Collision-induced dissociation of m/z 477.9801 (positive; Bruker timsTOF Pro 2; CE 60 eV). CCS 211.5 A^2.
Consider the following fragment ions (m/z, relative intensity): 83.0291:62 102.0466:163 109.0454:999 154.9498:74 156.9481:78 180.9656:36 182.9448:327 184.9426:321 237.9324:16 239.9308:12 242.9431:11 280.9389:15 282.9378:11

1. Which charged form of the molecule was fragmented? [M+H]+
2. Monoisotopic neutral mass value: 476.9729
3. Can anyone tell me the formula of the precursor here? C18H14BrFN5OS2+
4. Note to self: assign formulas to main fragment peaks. 109.0454 C7H6F+
5. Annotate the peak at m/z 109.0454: C7H6F+
6. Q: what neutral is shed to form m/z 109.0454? C11H8BrN5OS2
7. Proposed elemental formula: C18H13BrFN5OS2
8. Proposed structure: Fc1ccc(CNc2nnc(SCc3nnc(-c4ccc(Br)cc4)o3)s2)cc1
